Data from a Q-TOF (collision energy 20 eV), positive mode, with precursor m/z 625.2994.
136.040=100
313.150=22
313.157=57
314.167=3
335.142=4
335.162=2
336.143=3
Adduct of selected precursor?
[2M+H]+
Composition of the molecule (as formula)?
C18H20N2O3
Connectivity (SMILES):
O=C(Cn1ccccc1=O)Nc1cccc(OC2CCCC2)c1
